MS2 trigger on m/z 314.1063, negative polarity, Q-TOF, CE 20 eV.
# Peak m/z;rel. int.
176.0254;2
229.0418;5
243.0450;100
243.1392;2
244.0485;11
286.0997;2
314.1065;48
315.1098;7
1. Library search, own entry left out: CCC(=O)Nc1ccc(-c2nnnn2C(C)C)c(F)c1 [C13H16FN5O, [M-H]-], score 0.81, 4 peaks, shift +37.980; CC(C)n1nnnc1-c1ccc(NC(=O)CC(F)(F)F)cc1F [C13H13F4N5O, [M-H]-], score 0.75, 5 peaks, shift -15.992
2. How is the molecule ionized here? [M-H]-
3. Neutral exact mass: 315.1132
4. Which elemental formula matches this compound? C15H14FN5O2
5. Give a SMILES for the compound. CC(C)n1nnnc1-c1ccc(NC(=O)c2ccoc2)cc1F
